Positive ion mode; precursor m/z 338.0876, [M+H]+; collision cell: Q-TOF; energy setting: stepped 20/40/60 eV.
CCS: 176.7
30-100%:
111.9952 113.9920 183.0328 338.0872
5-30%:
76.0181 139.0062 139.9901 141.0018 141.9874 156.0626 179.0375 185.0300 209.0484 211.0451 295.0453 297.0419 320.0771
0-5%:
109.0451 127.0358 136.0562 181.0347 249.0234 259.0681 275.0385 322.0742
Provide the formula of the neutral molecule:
C16H14ClF2N3O
Please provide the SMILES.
O=C(c1cc(Cl)ccn1)N1CCN(c2cccc(F)c2F)CC1
